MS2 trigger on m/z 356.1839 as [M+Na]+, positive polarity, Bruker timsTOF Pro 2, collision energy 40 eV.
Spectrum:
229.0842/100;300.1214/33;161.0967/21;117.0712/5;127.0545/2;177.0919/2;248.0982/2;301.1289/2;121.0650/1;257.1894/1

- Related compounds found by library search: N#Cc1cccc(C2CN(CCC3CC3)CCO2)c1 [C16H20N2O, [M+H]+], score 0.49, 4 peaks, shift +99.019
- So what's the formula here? C19H27NO4
- Major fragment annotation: 300.1214 C15H19NNaO4+; 229.0842 C12H14NaO3+; 161.0967 C11H13O+; 117.0712 C9H9+
- What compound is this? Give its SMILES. CN(CC(=O)OC(C)(C)C)C(=O)C1(c2ccccc2)CCOCC1
